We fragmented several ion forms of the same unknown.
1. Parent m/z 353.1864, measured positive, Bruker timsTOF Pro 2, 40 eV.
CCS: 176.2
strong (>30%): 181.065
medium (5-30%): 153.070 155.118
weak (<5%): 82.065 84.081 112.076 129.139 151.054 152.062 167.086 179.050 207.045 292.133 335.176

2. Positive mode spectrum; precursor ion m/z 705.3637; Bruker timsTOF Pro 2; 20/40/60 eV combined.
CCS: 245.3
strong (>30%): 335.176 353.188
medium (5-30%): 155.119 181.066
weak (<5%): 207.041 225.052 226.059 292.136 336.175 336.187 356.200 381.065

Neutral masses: 352.1791 from 353.1864 as [M+H]+, 352.1782 from 705.3637 as [2M+H]+.
Formula: C21H24N2O3
Fragments: from the [2M+H]+ precursor, 353.188 C21H25N2O3+; 335.176 C21H23N2O2+; 181.066 C13H9O+; 155.119 C8H15N2O+
Smiles: CN(C)CC1CCN(C(=O)c2ccccc2-c2ccccc2C(=O)O)C1
